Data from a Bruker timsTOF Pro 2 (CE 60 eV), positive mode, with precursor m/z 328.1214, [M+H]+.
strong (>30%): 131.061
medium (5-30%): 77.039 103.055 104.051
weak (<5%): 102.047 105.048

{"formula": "C18H18ClN3O", "groups": "tertiary amine; benzene ring; morpholine; pyrazole; aryl chloride", "smiles": "c1cc(Cl)ccc1C1CN(Cc2ccc3cn[nH]c3c2)CCO1"}
